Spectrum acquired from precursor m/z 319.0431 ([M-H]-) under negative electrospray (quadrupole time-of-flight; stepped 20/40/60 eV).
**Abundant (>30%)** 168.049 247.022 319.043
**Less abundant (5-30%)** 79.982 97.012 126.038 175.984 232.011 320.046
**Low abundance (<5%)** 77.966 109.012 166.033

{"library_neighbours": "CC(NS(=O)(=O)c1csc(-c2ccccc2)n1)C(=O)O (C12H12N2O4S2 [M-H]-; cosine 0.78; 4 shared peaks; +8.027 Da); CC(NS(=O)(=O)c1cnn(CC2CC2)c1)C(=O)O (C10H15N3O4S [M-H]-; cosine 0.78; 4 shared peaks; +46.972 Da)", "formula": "C11H16N2O5S2", "precursor_ion": "C11H15N2O5S2-", "smiles": "CC(=O)NCCc1ccc(S(=O)(=O)NC(C)C(=O)O)s1"}
